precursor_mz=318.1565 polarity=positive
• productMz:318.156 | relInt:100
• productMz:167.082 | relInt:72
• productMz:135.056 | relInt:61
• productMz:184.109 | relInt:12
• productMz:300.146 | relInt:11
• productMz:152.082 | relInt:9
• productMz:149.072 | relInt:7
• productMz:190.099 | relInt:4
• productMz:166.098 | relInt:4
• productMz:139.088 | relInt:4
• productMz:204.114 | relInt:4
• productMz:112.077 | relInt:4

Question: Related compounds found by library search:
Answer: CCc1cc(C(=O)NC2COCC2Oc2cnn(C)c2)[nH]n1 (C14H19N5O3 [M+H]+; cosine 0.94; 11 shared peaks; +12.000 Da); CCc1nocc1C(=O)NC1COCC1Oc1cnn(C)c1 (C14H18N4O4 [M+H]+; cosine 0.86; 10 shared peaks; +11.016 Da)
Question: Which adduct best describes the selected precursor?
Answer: [M+H]+
Question: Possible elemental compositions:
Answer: C14H27Cl2F2N (+1.1 ppm), C15H19N5O3 (+1.4 ppm), C13H21F2N5S (+2.1 ppm), C10H25FN3O5P (-7.4 ppm); 31 CHNOPSFCl formulas within 10 ppm
Question: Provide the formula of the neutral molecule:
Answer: C15H19N5O3
Question: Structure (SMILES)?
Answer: Cn1cc(OC2COCC2NC(=O)c2cc(C3CC3)[nH]n2)cn1
Question: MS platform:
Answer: Bruker timsTOF Pro 2
Question: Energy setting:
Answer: 20 eV
Question: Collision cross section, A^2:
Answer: 175.6
